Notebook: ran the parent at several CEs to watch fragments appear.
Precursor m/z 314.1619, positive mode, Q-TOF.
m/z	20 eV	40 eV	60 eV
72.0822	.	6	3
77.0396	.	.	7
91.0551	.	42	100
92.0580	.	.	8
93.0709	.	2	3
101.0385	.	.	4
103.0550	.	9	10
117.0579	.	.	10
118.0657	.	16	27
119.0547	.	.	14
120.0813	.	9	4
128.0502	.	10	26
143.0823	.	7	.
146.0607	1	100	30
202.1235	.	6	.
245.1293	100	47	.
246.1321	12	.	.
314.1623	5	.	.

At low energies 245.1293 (C14H17N2O2+) dominates the spectrum; 91.0551 (C7H7+) does so at high energies.
Q: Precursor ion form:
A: [M+H]+
Q: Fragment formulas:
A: 245.1293 C14H17N2O2+, 146.0607 C9H8NO+, 128.0502 C9H6N+, 118.0657 C8H8N+, 91.0551 C7H7+
Q: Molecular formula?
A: C16H19N5O2
Q: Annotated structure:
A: CC(C)C1NC(=O)N(Cc2ccc(Cn3cncn3)cc2)C1=O
Q: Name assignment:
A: (5S)-5-(propan-2-yl)-3-({4-[(1H-1,2,4-triazol-1-yl)methyl]phenyl}methyl)imidazolidine-2,4-dione
